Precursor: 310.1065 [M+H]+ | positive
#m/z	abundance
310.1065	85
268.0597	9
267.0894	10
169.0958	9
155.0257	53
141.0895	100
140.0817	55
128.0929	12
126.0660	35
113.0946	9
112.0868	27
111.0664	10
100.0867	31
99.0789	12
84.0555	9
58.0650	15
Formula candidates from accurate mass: C13H16ClN5O2 (-0.1 ppm), C6H15F4N7OS (-0.9 ppm), C19H16FNS (+1.5 ppm); 25 CHNOPSFCl formulas within 5 ppm. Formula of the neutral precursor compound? C13H16ClN5O2. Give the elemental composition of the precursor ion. C13H17ClN5O2+. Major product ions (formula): 268.0597 C10H11ClN5O2+, 169.0958 C6H11N5O+, 155.0257 C8H8ClO+, 128.0929 C4H10N5+, 111.0664 C4H7N4+. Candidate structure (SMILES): CCCn1nnnc1NC(=O)COc1ccc(Cl)cc1C. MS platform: Orbitrap ID-X. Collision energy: NCE 20%.
